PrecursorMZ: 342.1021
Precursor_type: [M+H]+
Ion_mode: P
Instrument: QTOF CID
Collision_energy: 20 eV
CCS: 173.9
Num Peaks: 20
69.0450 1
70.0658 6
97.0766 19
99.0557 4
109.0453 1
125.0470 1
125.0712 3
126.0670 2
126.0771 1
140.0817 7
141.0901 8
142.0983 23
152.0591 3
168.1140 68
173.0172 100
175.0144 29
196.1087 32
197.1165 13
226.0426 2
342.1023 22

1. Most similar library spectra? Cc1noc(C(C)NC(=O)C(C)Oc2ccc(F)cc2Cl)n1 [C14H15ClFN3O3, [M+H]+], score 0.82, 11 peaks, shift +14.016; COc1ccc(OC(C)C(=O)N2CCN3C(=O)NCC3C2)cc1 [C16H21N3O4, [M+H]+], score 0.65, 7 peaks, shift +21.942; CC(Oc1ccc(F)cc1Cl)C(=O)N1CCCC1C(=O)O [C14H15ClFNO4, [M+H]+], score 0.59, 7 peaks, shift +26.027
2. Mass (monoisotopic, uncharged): 341.0942
3. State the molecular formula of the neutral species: C15H17ClFN3O3
4. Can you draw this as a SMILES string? CCc1noc(CN(C)C(=O)C(C)Oc2ccc(F)cc2Cl)n1
